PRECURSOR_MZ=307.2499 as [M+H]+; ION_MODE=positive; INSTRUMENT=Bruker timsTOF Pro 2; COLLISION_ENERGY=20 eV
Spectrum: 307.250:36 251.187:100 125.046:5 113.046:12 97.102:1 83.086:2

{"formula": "C17H30N4O", "smiles": "CCCC1(CCC)CCCN1C(=O)c1ncn(C(C)(C)C)n1"}
